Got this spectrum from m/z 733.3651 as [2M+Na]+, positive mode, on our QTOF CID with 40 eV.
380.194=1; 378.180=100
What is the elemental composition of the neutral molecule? C20H25N3O3.
